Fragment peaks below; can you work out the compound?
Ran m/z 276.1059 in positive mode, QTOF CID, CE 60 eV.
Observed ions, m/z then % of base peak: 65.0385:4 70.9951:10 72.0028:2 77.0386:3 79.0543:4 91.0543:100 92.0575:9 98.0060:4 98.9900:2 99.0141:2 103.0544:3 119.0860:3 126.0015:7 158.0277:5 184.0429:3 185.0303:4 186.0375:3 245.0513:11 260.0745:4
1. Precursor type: [M+H]+
2. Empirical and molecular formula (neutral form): C15H17NO2S
3. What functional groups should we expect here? ester; methoxy; benzene ring; thiazole
4. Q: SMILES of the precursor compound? COC(=O)c1sc(C(C)(C)c2ccccc2)nc1C
